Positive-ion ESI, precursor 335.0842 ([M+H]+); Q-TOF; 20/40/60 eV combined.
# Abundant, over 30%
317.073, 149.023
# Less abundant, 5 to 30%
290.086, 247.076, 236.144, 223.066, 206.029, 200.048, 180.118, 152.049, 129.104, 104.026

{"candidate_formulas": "C16H12F2N2O4 (+1.2 ppm), C20H15O3P (+3.1 ppm), C11H13ClF2N6O2 (+3.8 ppm); 100 CHNOPSFCl formulas within 10 ppm", "formula": "C16H12F2N2O4", "precursor_ion": "C16H13F2N2O4+", "fragments": "317.073 C16H11F2N2O3+, 290.086 C15H12F2N2O2+, 223.066 C14H8FN2+, 149.023 C8H5O3+", "smiles": "c1ccc(C(=O)O)cc1C(=O)Nc1cc(NC(C)=O)c(F)cc1F", "name": "3-[(5-acetamido-2,4-difluorophenyl)carbamoyl]benzoic acid"}
